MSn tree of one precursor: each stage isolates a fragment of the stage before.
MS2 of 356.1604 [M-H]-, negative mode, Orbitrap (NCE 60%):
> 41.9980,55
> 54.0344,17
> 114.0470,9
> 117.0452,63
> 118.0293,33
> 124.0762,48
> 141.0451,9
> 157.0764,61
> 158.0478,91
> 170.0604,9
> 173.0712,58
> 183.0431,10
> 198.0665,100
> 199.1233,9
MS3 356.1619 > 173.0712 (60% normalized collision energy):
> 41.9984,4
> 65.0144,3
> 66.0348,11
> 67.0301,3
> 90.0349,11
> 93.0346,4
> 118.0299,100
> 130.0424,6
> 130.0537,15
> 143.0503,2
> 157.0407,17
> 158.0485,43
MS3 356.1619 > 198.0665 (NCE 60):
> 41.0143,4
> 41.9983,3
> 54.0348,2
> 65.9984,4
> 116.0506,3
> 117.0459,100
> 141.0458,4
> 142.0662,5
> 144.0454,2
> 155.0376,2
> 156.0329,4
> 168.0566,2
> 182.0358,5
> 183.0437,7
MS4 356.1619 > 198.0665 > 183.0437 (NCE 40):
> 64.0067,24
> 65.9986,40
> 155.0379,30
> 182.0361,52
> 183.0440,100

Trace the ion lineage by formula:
C19H22N3O4- -(C9H13NO3)-> C10H9N2O-
C19H22N3O4- -(C8H14O3)-> C11H8N3O- -(CH3)-> C10H5N3O-
1. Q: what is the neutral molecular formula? C19H23N3O4
2. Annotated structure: c1cccc(-c2nn(C)cc2C(=O)NC2CCC(C(=O)O)CC2)c1OC
3. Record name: 4-[3-(2-methoxyphenyl)-1-methyl-1H-pyrazole-4-amido]cyclohexane-1-carboxylic acid
